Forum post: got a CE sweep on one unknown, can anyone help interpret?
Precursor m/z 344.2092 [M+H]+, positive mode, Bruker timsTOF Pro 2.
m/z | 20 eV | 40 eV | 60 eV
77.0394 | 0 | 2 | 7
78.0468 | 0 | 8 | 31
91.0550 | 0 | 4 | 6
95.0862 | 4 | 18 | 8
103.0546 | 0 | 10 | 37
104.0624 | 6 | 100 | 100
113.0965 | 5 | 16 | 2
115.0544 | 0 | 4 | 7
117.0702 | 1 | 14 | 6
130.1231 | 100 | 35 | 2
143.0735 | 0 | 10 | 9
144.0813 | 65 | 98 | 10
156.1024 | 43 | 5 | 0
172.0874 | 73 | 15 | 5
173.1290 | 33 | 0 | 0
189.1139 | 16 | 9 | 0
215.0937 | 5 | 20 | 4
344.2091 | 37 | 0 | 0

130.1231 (C7H16NO+) is most intense at low collision energy but is overtaken by 104.0624 (C8H8+) at high collision energy.
1. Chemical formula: C18H25N5O2
2. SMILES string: CC(NC(=O)NCCC1CCCCO1)c1ccc(-n2ccnn2)cc1
3. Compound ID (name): 3-[2-(oxan-2-yl)ethyl]-1-{1-[4-(1H-1,2,3-triazol-1-yl)phenyl]ethyl}urea
